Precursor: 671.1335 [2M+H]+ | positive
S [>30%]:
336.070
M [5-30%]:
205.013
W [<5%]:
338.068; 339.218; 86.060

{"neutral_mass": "335.0628", "formula": "C16H14FNO4S", "fragments": "336.070 C16H15FNO4S+", "smiles": "O=C(O)C1COCCN1C(=O)c1ccc(-c2ccccc2F)s1", "instrument": "Bruker timsTOF Pro 2", "collision_energy": "20 eV", "ccs": "243.7"}
